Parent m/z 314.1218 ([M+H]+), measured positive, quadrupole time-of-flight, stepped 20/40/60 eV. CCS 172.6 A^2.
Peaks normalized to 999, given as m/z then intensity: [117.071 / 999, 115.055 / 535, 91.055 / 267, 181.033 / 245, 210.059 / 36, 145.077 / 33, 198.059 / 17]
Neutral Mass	313.1136
Precursor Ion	C18H20NO2S+
Fragments	117.071 C9H9+; 115.055 C9H7+; 91.055 C7H7+
Formula	C18H19NO2S
Rdbe	10
Groups	sulfonamide; benzene ring
Smiles	O=S(=O)(NCC1Cc2ccccc21)c1ccc2c(c1)CCC2
Name	N-({bicyclo[4.2.0]octa-1,3,5-trien-7-yl}methyl)-2,3-dihydro-1H-indene-5-sulfonamide
